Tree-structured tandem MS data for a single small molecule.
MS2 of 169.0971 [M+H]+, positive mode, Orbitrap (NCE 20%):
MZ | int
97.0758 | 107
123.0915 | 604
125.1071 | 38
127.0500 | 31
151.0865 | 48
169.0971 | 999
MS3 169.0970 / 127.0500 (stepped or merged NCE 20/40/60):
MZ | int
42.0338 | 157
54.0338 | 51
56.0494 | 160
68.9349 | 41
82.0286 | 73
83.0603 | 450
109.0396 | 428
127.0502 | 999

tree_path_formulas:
C8H13N2O2+, minus C3H6 gives C5H7N2O2+
{"formula": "C8H12N2O2", "smiles": "c1(C)[nH]nc(C)c1C(C)C(=O)O"}
